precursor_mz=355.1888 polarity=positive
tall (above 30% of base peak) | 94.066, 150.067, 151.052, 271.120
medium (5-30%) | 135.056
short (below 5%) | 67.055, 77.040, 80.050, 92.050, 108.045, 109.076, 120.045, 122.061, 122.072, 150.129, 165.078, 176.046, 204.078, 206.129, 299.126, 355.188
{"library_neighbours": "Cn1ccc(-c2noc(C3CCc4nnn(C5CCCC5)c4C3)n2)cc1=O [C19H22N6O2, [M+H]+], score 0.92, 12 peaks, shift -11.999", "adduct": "[M+H]+", "formula": "C18H22N6O2", "precursor_ion": "C18H23N6O2+", "fragments": "299.126 C14H15N6O2+; 150.067 C7H8N3O+", "groups": "pyridine", "smiles": "CC(C)Cn1nnc2c1CC(c1nc(-c3ccn(C)c(=O)c3)no1)CC2", "instrument": "Bruker timsTOF Pro 2", "collision_energy": "40 eV", "ccs": "187.2"}
